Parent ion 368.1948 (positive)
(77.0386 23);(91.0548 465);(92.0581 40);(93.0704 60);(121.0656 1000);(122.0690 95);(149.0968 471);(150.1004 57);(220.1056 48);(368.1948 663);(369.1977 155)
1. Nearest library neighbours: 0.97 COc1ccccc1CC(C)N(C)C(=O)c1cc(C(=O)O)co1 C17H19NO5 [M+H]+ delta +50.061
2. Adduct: [M+H]+
3. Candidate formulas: C19H24F3N3O (+1.0 ppm), C14H22FN9O2 (-1.4 ppm), C14H31ClN5O2P (-7.8 ppm), C15H31Cl2N5O (-8.3 ppm); 46 CHNOPSFCl formulas within 10 ppm
4. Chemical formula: C19H24F3N3O
5. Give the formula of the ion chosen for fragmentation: C19H25F3N3O+
6. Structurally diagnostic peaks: 91.0548 = benzyl/tropylium; 77.0386 = phenyl
7. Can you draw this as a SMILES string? COc1ccccc1CC(C)NCC1CCc2nc(C(F)(F)F)cn2C1
8. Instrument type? Bruker timsTOF Pro 2
9. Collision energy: 20/40/60 eV combined
10. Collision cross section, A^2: 176.9
